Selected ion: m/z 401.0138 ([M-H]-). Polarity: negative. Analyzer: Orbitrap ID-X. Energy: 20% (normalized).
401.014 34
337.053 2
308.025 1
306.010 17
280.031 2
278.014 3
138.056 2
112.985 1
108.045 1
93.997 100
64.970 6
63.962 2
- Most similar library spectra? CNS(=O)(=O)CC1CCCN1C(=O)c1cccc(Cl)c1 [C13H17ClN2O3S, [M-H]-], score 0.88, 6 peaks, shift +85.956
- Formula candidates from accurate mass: C16H16Cl2N2O4S (+0.7 ppm), C13H12F5N2O3PS (-3.9 ppm), C15H5ClF2N8O2 (+4.7 ppm); 131 CHNOPSFCl formulas within 5 ppm
- Elemental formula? C16H16Cl2N2O4S
- Write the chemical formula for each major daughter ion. 306.010 C15H10Cl2NO2-, 278.014 C14H10Cl2NO-, 93.997 CH4NO2S-, 64.970 HO2S-
- Resolved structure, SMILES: CNS(=O)(=O)c1cc(C(=O)N2CCc3c(Cl)cc(Cl)cc3C2)c(C)o1
